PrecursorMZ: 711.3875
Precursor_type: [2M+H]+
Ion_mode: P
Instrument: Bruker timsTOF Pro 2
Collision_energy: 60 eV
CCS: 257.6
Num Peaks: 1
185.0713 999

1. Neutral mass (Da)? 355.1896
2. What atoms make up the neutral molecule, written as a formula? C20H25N3O3
3. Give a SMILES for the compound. Cn1cc(C(=O)N2CCOCC3(CCOCC3)C2)c(-c2ccccc2)n1
